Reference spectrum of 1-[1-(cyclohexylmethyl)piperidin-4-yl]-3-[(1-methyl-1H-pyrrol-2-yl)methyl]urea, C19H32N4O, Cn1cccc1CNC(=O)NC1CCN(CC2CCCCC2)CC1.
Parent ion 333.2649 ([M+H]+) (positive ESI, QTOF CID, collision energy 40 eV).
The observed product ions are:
82.0649 21
84.0809 26
93.0572 25
94.0652 999
97.1010 32
98.0967 50
127.0871 64
180.1752 99
223.1811 404
Ion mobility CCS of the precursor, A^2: 185.9
